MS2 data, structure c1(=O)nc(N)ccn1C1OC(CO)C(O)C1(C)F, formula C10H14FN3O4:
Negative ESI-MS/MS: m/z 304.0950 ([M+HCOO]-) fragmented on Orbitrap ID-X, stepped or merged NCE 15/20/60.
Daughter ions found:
(238.083, 1000)
(258.089, 191)
(44.998, 175)
(41.998, 146)
(195.077, 76)
(125.052, 23)
(105.045, 22)
